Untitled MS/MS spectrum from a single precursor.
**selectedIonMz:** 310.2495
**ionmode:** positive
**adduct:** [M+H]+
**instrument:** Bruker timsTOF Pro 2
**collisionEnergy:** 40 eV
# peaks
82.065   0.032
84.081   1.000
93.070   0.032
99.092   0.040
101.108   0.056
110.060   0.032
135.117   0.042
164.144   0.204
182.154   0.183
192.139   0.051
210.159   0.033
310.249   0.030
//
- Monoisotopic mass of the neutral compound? 309.2416
- Annotated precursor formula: C17H32N3O2+
- Formula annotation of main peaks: 210.159 C11H20N3O+, 192.139 C12H18NO+, 182.154 C11H20NO+, 164.144 C11H18N+, 135.117 C10H15+, 101.108 C5H13N2+, 99.092 C5H11N2+, 84.081 C5H10N+
- What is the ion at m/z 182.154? C11H20NO+
- What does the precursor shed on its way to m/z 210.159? C6H12O
- what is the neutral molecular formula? C17H31N3O2
- What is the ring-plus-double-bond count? 4
- Structural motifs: amide, alcohol, tertiary amine, piperazine, pyrrolidine
- Structure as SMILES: CN1CCN(C(=O)CN2CCCC2C2CCCCC2O)CC1
- Name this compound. 2-[2-(2-hydroxycyclohexyl)pyrrolidin-1-yl]-1-(4-methylpiperazin-1-yl)ethan-1-one
